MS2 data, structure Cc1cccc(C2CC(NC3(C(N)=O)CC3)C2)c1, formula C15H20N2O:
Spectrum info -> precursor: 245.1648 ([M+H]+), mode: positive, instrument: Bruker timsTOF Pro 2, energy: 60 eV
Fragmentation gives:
m/z 77.039  0.461 [C6H5+], 79.054  0.317 [C6H7+], 91.054  0.386 [C7H7+], 94.066  0.023 [C6H8N+], 102.046  0.032 [C8H6+], 103.055  0.284 [C8H7+], 105.070  0.767 [C8H9+], 115.054  1.000 [C9H7+], 117.070  0.083 [C9H9+], 127.054  0.134 [C10H7+], 128.062  0.508 [C10H8+], 129.069  0.712 [C10H9+], 141.071  0.023 [C11H9+], 144.082  0.036 [C10H10N+], 153.070  0.037 [C12H9+], 158.098  0.030 [C11H12N+]
